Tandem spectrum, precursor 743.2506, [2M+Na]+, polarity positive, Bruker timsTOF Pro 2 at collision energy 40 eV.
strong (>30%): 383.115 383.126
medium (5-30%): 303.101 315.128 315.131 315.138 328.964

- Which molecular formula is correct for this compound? C16H19F3N2O4
- What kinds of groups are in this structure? carboxylic acid, amide, tertiary amine, benzene ring, pyrrolidine, trifluoromethyl
- Compound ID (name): 1-[({2-[4-(trifluoromethyl)phenoxy]ethyl}carbamoyl)methyl]pyrrolidine-2-carboxylic acid
- Assigned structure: OC(=O)C1CCCN1CC(=O)NCCOc1ccc(C(F)(F)F)cc1
